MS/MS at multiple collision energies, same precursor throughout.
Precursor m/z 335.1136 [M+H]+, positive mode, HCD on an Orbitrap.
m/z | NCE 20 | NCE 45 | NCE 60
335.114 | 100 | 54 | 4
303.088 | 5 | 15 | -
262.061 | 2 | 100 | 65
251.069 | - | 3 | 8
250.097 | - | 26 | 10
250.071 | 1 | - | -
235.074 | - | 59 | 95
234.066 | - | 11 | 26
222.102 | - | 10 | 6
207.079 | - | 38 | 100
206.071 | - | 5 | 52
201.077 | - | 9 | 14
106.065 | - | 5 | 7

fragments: 303.088 C17H11N4O2+, 201.077 C10H9N4O+
formula: C18H14N4O3
smiles: c1ccc2nc(Oc3ccc(C(=O)OC)cc3)c3nnc(C)n3c2c1
